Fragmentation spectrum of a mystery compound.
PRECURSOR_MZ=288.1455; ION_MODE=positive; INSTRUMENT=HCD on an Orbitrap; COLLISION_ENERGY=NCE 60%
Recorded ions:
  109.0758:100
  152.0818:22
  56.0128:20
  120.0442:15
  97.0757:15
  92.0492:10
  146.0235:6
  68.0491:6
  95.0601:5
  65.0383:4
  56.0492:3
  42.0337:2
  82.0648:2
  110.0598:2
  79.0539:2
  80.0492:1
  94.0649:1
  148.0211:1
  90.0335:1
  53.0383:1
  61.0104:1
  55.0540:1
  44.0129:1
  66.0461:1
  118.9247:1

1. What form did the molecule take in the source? [M+H]+
2. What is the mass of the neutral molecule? 287.1382
3. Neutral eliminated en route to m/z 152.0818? C7H8N2O
4. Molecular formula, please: C14H17N5O2
5. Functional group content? amide, urea, benzene ring, pyrazole
6. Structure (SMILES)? Cc1cc(CNC(=O)Nc2ccc(C(N)=O)cc2)n(C)n1
